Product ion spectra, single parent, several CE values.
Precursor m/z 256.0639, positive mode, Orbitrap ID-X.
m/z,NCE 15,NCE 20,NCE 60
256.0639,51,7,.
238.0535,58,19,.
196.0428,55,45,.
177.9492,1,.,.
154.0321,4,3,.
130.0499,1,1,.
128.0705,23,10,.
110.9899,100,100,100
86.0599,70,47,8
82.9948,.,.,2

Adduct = [M+H]+
Fragments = 238.0535 C11H12NO3S+; 196.0428 C9H10NO2S+; 128.0705 C6H10NO2+; 110.9899 C5H3OS+; 86.0599 C4H8NO+
Formula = C11H13NO4S
Smiles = O=C(O)CC1COCCN1C(=O)c1cccs1
